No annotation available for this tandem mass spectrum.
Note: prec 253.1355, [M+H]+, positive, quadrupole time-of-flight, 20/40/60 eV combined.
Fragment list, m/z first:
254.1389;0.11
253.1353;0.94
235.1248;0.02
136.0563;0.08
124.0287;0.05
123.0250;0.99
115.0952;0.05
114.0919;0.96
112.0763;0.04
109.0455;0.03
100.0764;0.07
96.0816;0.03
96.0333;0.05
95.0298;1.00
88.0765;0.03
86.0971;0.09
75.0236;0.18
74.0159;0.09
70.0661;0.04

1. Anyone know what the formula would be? C13H17FN2O2
2. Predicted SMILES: c1(C(=O)NCC2CN(C)CCO2)cccc(F)c1
3. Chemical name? 3-fluoro-N-[(4-methylmorpholin-2-yl)methyl]benzamide
